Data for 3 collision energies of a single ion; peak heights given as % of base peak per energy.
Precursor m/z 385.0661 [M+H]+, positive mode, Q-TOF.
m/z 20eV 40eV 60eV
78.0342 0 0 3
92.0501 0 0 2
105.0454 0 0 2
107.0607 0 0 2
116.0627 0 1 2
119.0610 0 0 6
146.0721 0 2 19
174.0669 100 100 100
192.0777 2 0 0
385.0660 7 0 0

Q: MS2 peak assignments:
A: 174.0669 C9H8N3O+; 146.0721 C8H8N3+
Q: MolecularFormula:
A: C18H17BrN4O
Q: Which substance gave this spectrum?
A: N-[(1R,2S)-2-(4-bromophenyl)cyclopropyl]-5,7-dimethylpyrazolo[1,5-a]pyrimidine-3-carboxamide
Q: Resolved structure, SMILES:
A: c1cc(Br)ccc1C1CC1NC(=O)c1cnn2c(C)cc(C)nc12
